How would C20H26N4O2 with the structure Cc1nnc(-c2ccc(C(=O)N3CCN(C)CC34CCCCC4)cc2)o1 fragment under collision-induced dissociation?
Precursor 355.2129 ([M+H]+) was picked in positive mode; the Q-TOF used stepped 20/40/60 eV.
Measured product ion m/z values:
30-100%: 230.0931 [C12H12N3O2+] 146.0242 355.2137 [C20H27N4O2+] 187.0509 [C10H7N2O2+]
5-30%: 90.0342 [C6H4N+] 126.1282 [C8H16N+] 118.0293 [C7H4NO+] 261.1347 [C13H17N4O2+] 95.0859 [C7H11+] 244.1083 [C13H14N3O2+] 159.0555 [C9H7N2O+]
0-5%: 189.0645 [C10H9N2O2+]
